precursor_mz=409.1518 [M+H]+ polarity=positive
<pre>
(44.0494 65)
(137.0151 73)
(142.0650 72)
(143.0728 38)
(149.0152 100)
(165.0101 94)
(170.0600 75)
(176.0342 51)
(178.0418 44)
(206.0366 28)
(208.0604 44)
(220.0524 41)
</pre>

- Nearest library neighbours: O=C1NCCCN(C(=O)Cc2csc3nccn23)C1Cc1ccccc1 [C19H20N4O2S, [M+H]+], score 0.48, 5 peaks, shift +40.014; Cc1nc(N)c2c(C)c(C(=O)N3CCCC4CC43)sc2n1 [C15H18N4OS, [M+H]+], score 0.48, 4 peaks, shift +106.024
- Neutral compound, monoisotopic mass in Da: 408.1452
- Which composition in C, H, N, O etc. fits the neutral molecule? C20H25ClN2O5
- What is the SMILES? O(C)C(=O)C1=C(C)NC(COCCN)=C(C(=O)OCC)C1c1ccccc1Cl
- Molecule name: Levamlodipine
- MS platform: Orbitrap ID-X
- Collision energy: 60% (normalized)
